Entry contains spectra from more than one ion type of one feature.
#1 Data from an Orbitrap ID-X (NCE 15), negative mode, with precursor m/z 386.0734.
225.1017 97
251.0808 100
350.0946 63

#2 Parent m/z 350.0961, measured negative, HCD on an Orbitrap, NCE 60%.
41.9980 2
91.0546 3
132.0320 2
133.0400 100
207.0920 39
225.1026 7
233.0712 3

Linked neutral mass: 351.1040 from 386.0734 as [M+Cl]-, 351.1034 from 350.0961 as [M-H]-
Formula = C19H17N3O2S
Smiles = O=C(Nc1cccs1)Nc1ccccc1NC(=O)c1ccccc1C
